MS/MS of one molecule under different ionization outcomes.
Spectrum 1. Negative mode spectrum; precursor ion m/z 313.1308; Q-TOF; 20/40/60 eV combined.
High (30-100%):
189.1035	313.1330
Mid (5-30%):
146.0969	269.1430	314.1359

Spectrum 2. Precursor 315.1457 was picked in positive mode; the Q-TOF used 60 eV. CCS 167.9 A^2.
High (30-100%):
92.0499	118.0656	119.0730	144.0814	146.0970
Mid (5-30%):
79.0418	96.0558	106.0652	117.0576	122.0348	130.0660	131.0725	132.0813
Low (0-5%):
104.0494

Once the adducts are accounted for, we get 314.1381 from 313.1308 as [M-H]-; 314.1384 from 315.1457 as [M+H]+.
{"formula": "C16H18N4O3", "fragments": "from the [M-H]- precursor, 269.1430 C15H17N4O-; 189.1035 C11H13N2O-; 146.0969 C10H12N-", "smiles": "O=C(O)Cn1ccc(NC(=O)C2(c3cccnc3)CCCC2)n1"}
